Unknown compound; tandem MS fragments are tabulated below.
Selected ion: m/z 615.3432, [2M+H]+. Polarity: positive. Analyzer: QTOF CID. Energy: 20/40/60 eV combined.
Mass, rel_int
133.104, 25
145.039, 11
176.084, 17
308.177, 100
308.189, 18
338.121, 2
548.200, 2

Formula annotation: C19H21N3O
Elucidated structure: Cc1ccc(CC(C)N(C)C(=O)c2cccc3cn[nH]c23)cc1
